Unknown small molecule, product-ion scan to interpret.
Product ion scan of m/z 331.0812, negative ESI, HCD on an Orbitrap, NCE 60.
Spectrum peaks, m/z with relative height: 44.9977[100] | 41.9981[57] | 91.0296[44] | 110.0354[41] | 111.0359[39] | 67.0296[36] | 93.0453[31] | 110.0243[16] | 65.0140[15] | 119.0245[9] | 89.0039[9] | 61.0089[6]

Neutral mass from [M+HCOO]-: 331.0812 - 44.9982 = 286.0830 Da.
Taking C9H11FN6O4 from the 22 candidates at 5 ppm (+1.5 ppm error, RDBE 7).
Fragment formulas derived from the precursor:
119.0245 C6H3N2O-, loss of C4H9FN4O5
111.0359 C5H4FN2-, loss of C5H8N4O6
110.0354 C4H4N3O-, loss of C6H8FN3O5
91.0296 C5H3N2-, loss of C5H9FN4O6
89.0039 C3H2FO2-, loss of C7H10N6O4
67.0296 C3H3N2-, loss of C7H9FN4O6
65.0140 C3HN2-, loss of C7H11FN4O6
41.9981 CNO-, loss of C9H12FN5O5; cyanate
Cleavage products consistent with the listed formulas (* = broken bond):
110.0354 *n1ccc(N)nc1=O
The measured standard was Azvudine (C9H11FN6O4), SMILES [N-]=[N+]=NC1(CO)OC(n2ccc(N)nc2=O)C(F)C1O.
